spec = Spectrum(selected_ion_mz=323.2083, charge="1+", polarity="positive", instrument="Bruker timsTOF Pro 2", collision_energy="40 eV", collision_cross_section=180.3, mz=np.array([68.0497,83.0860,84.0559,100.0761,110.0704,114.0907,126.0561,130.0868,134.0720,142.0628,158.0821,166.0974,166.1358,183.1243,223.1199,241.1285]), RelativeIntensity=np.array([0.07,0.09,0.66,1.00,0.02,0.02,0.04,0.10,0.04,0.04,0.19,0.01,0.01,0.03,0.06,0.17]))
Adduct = [M+H]+
Neutral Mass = 322.2005
Formula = C16H26N4O3
Fragments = 241.1285 C10H17N4O3+; 158.0821 C7H12NO3+; 130.0868 C6H12NO2+; 100.0761 C5H10NO+; 84.0559 C3H6N3+
Groups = amide; methoxy; pyrrolidine
Smiles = COC1CC(c2nncn2C)N(C(=O)COC2CCCCC2)C1
